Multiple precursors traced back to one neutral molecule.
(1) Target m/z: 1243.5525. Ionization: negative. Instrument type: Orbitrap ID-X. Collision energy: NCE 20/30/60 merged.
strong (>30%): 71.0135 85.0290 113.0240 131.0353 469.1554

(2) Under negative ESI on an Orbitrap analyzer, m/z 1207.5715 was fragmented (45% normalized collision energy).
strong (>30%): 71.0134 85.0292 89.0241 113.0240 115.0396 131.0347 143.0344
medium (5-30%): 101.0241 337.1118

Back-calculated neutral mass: 1208.5831 from 1243.5525 as [M+Cl]-, 1208.5788 from 1207.5715 as [M-H]-.
FORMULA: C57H92O27
FRAGMENTS: from the [M+Cl]- precursor, 469.1554 C18H29O14-; 131.0353 C5H7O4-; 113.0240 C5H5O3-; 85.0290 C4H5O2-; 71.0135 C3H3O2-
CLASS: Prenol lipids / Terpene glycosides
NP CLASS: Terpenoids > Triterpenoids
NAME: Butyroside A
SMILES: CC1OC(OC2C(OC(=O)C34CCC(C)(C)CC3C3=CCC5C6(C)CC(O)C(OC7OC(CO)C(O)C(O)C7O)C(C)(CO)C6C(O)CC5(C)C3(C)CC4)OCC(O)C2O)C(O)C(O)C1OC1OCC(O)C(OC2OCC(O)(CO)C2O)C1O
REPORTED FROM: Diploknema butyracea, Argania spinosa
